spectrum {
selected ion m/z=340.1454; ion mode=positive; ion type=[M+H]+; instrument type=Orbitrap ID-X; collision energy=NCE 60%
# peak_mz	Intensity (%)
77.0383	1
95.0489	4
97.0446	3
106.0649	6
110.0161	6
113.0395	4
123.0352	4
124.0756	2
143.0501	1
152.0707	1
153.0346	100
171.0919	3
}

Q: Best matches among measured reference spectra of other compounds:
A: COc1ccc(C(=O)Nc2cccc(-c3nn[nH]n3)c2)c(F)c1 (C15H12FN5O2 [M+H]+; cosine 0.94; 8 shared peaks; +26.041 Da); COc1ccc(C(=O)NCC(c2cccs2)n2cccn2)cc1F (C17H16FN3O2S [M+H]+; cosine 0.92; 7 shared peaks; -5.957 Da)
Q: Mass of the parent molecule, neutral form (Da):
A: 339.1383
Q: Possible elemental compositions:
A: C19H18FN3O2 (-0.5 ppm), C11H22FN5O4S (+1.4 ppm), C16H19F2N3O3 (-3.9 ppm); 27 CHNOPSFCl formulas within 5 ppm
Q: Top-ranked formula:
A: C19H18FN3O2
Q: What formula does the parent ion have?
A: C19H19FN3O2+
Q: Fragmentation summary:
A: 171.0919 C11H11N2+, 153.0346 C8H6FO2+, 113.0395 C6H6FO+, 110.0161 C6H3FO+, 106.0649 C7H8N+
Q: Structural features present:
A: amide, methoxy, benzene ring, pyrazole, aryl fluoride
Q: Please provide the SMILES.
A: COc1ccc(C(=O)NCCc2ccn(-c3ccccc3)n2)c(F)c1
